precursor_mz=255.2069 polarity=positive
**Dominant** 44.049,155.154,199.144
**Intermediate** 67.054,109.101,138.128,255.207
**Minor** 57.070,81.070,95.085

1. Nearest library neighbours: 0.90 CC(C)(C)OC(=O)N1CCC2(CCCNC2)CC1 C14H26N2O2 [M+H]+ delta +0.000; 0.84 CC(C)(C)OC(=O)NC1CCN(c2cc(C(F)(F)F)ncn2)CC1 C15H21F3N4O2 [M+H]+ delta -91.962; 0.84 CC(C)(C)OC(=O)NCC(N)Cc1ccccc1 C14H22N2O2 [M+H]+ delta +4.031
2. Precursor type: [M+H]+
3. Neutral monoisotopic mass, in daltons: 254.1994
4. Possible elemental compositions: C14H26N2O2 (+0.8 ppm)
5. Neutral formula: C14H26N2O2
6. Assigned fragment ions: 199.144 C10H19N2O2+, 155.154 C9H19N2+, 138.128 C9H16N+, 109.101 C8H13+, 44.049 C2H6N+
7. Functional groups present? secondary amine; carbamate; piperidine
8. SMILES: CC(C)(C)OC(=O)NC1CCCC12CCNCC2
9. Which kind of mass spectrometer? Orbitrap ID-X
10. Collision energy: merged NCE 20/30/60
